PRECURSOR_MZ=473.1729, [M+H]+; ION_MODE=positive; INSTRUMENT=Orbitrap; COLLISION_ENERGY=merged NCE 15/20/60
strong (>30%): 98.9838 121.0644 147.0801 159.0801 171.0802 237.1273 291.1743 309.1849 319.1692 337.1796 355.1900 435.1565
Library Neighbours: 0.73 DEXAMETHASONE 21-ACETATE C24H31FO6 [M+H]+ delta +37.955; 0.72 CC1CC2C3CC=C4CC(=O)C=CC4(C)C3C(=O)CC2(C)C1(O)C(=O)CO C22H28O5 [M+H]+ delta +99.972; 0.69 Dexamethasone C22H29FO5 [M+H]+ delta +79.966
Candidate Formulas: C22H30FO8P (-1.3 ppm), C22H33ClF4S2 (+1.7 ppm), C15H30FN6O6PS (-2.7 ppm), C20H30ClN4O5P (+2.9 ppm), C14H23F3N8O7 (+3.1 ppm); 153 CHNOPSFCl formulas within 5 ppm
Formula: C22H30FO8P
Fragments: 337.1796 C22H25O3+, 319.1692 C22H23O2+, 147.0801 C10H11O+
Class: Pregnane steroids
Smiles: O(CC(=O)C1(O)C(C)CC2C3CCC4=CC(=O)C=CC4(C)C3(F)C(O)CC21C)P(=O)(O)O
